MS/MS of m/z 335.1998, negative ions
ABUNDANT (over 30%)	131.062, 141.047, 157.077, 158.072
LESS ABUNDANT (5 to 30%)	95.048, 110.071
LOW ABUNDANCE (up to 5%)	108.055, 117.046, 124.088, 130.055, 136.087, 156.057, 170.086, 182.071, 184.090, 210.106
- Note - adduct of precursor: [M-H]-
- Formula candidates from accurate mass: C19H24N6 (+2.5 ppm), C18H29ClN4 (-3.0 ppm), C15H32N2O4S (-3.6 ppm), C11H28N8O2S (+4.4 ppm); 25 CHNOPSFCl formulas within 10 ppm
- What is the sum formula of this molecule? C19H24N6
- From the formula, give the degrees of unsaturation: 11
- Give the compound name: N-[1-(1,3-dimethyl-1H-pyrazol-5-yl)piperidin-3-yl]-8-methylquinazolin-4-amine
- Structure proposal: Cc1cc(N2CCCC(Nc3ncnc4c(C)cccc34)C2)n(C)n1
- MS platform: Bruker timsTOF Pro 2
- CE: 60 eV
- Collision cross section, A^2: 189.2
